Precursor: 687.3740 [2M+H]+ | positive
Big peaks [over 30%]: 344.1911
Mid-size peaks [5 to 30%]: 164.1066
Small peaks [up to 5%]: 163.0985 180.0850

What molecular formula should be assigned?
C18H25N5S
Annotated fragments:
344.1911 C18H26N5S+; 164.1066 C8H12N4+
Degrees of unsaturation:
9
SMILES:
n1c(CN2CCn3c(nnc3C3CC3)C2)csc1C1CCCCC1
Instrument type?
Bruker timsTOF Pro 2
Collision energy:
stepped 20/40/60 eV
Collision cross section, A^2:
264.4
